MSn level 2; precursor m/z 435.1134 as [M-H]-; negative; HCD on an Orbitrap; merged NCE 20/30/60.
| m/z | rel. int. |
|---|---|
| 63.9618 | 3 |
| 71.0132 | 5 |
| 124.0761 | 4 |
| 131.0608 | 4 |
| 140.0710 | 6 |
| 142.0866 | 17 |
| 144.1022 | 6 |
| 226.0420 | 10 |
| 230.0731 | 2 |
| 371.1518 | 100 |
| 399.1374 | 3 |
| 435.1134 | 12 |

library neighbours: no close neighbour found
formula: C21H25ClN2O4S
class: Fatty acids and conjugates
smiles: CN1c2ccccc2C(NCCCCCCC(=O)O)c2ccc(Cl)cc2S1(=O)=O
name: Tianeptine
